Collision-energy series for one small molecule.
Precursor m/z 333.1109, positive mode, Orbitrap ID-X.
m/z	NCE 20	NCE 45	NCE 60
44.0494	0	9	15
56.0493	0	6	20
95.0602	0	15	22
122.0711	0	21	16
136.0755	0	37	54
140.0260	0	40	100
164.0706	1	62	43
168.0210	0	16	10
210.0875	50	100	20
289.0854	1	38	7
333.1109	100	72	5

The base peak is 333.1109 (C16H18ClN4O2+) when the collision energy is low and 140.0260 (C7H7ClN+) when it is high.
Q: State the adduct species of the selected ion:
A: [M+H]+
Q: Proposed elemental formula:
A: C16H17ClN4O2
Q: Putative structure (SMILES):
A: Cc1ccc(NC(=O)c2ccc(N3CCOCC3)nn2)cc1Cl
